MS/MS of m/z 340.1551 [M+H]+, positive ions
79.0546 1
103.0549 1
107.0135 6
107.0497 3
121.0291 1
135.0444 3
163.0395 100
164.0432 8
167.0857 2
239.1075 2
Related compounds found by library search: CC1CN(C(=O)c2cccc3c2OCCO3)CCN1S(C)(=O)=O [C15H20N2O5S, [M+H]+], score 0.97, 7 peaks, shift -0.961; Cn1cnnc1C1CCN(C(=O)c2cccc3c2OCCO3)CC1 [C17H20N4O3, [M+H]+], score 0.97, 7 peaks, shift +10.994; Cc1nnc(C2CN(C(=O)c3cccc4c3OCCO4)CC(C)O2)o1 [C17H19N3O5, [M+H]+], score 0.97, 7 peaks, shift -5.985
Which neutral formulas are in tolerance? C13H27ClN3O3P (-0.1 ppm), C20H21NO4 (+2.3 ppm), C10H19F2N7O4 (+3.4 ppm), C18H18FN5O (-5.1 ppm), C10H22ClF4N5O (+8.6 ppm); 47 CHNOPSFCl formulas within 10 ppm
Write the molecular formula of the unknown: C20H21NO4
Unsaturation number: 11
Write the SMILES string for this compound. CC1CN(C(=O)c2cccc3c2OCCO3)CC(c2ccccc2)O1
Identify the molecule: 4-(2,3-dihydro-1,4-benzodioxine-5-carbonyl)-2-methyl-6-phenylmorpholine
Which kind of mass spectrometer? Bruker timsTOF Pro 2
Energy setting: 40 eV
Collision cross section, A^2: 179.9
